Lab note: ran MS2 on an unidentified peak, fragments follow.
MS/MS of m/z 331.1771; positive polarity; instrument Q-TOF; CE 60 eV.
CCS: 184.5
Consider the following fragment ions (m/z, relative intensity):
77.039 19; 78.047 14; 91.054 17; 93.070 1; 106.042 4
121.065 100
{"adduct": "[M+H]+", "formula": "C17H22N4O3", "smiles": "COc1ccc(Cn2ccc(NC(=O)N3CCOC(C)C3)n2)cc1"}
